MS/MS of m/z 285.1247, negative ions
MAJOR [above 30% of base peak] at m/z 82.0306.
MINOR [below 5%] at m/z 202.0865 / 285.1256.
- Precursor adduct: [M-H]-
- What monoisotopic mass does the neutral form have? 286.1317
- Formula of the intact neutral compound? C16H18N2O3
- Fragment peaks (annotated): 202.0865 C12H12NO2-, 82.0306 C4H4NO-
- Structural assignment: Cc1cc(C2CCCN2Cc2ccccc2C(=O)O)no1
- Instrument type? Bruker timsTOF Pro 2
- Which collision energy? 20/40/60 eV combined
- Collision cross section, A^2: 248.3
